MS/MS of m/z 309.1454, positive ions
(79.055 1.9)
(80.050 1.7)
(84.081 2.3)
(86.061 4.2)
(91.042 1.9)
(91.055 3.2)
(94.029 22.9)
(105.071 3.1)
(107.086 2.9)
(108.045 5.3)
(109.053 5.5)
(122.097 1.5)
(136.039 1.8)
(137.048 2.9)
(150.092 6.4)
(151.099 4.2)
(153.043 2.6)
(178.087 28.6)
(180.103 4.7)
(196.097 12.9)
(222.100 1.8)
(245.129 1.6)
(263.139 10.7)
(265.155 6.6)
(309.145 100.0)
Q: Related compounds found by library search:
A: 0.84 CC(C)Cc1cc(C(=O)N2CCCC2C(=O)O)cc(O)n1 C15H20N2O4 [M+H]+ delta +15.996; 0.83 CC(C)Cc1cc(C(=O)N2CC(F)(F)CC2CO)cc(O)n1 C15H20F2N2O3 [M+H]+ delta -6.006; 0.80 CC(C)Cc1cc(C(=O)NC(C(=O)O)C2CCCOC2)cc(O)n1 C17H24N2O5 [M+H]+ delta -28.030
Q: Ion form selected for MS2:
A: [M+H]+
Q: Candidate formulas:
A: C8H17F5N6O (-0.9 ppm), C8H18ClFN10 (-2.3 ppm), C15H20N2O5 (+2.9 ppm); 33 CHNOPSFCl formulas within 10 ppm
Q: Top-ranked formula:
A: C15H20N2O5
Q: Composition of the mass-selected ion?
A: C15H21N2O5+
Q: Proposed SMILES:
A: CC(C)Cc1cc(C(=O)N2CCOCC2C(=O)O)cc(O)n1
Q: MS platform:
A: Bruker timsTOF Pro 2
Q: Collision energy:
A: 20/40/60 eV combined
Q: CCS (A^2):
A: 177.9
